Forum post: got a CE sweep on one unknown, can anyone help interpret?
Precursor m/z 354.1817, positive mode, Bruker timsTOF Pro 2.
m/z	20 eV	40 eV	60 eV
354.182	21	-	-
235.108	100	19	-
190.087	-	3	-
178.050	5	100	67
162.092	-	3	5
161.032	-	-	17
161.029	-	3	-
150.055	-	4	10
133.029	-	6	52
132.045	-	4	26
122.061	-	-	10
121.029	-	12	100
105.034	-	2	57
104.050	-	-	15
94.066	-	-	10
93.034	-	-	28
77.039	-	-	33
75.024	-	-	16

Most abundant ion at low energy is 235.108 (C12H15N2O3+); at high energy it is 121.029 (C7H5O2+).
{"adduct": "[M+H]+", "fragments": "235.108 C12H15N2O3+; 178.050 C9H8NO3+; 133.029 C8H5O2+; 132.045 C8H6NO+; 122.061 C7H8NO+; 121.029 C7H5O2+; 105.034 C7H5O+; 104.050 C7H6N+", "formula": "C20H23N3O3", "smiles": "CC(CNC(=O)c1cccc(OCC(N)=O)c1)N1CCc2ccccc21"}
